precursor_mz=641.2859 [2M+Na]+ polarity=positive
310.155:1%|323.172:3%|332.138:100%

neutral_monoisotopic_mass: 309.1477. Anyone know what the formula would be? C18H19N3O2. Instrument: Bruker timsTOF Pro 2. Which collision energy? stepped 20/40/60 eV. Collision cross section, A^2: 250.0.
